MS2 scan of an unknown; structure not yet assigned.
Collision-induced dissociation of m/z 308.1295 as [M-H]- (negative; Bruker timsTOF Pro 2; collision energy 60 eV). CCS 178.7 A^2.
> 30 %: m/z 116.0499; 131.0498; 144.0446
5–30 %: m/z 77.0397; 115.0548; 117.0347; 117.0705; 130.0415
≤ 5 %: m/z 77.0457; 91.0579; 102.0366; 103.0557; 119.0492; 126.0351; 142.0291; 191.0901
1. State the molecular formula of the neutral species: C19H19NO3
2. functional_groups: carboxylic acid; amide; benzene ring
3. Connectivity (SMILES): C(=O)(O)CCC(NC(=O)C1Cc2ccccc21)c1ccccc1
